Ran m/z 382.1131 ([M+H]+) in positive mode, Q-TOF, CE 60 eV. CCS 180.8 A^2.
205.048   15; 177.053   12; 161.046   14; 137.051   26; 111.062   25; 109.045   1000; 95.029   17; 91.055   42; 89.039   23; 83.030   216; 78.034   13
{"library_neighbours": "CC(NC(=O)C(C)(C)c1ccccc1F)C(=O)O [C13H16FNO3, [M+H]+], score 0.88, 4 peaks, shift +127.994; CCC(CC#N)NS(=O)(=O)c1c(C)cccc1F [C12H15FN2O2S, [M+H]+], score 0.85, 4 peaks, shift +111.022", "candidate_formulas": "C16H14F3N5O3 (+2.5 ppm), C14H20FNO10 (-3.4 ppm), C16H23ClF2NO3P (-3.6 ppm), C14H24Cl2F3NO3 (-7.1 ppm), C8H22Cl2FN9OS (+7.6 ppm); 134 CHNOPSFCl formulas within 10 ppm", "formula": "C16H14F3N5O3", "smiles": "COc1cccc(OC(F)(F)F)c1CNC(=O)c1ccnc2c1nnn2C"}
